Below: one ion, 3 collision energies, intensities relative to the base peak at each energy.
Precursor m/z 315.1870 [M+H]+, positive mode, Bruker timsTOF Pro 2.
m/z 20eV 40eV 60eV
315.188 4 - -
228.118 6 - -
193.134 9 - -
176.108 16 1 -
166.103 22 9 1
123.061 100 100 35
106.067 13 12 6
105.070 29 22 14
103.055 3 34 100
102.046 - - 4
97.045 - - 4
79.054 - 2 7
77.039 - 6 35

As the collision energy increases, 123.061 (C8H8F+) gives way to 103.055 (C8H7+) as the dominant ion.
1. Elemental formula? C19H23FN2O
2. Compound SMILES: CCN(C(=O)CC(N)c1ccccc1)C(C)c1ccc(F)cc1
